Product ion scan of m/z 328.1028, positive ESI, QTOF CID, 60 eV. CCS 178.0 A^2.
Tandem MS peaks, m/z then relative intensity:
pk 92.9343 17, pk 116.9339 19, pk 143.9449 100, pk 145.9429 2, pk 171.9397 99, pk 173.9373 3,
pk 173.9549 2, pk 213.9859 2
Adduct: [M+H]+. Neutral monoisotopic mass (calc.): 327.0946. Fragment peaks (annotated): 171.9397 C5H3BrNO+; 143.9449 C4H3BrN+. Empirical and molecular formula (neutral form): C14H22BrN3O. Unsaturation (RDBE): 5. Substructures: amide, secondary amine, piperazine, aryl bromide. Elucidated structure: CC1CN(C(=O)c2cc(Br)cn2C(C)C)CC(C)N1.
